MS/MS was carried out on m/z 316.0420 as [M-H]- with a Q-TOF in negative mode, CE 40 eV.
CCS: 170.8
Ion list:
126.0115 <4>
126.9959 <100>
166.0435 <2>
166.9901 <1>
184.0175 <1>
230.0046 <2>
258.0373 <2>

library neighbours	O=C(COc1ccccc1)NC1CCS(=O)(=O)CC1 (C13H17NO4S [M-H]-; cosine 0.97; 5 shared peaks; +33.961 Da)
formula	C13H16ClNO4S
fragments	126.9959 C6H4ClO-
smiles	O=C(COc1ccc(Cl)cc1)NC1CCS(=O)(=O)CC1
